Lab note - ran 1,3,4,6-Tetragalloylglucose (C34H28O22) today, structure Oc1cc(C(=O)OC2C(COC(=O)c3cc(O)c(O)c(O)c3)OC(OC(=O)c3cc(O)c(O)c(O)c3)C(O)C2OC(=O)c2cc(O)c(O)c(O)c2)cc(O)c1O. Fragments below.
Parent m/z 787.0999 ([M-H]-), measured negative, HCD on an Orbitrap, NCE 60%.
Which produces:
95.0136:4[C5H3O2-] 97.0292:3[C5H5O2-] 107.0137:7[C6H3O2-] 123.0086:12[C6H3O3-] 124.0165:16[C6H4O3-] 125.0243:100[C6H5O3-] 151.0037:4[C7H3O4-] 168.0064:5[C7H4O5-] 169.0142:91[C7H5O5-] 193.0139:3[C9H5O5-] 211.0248:5[C9H7O6-] 313.0559:3
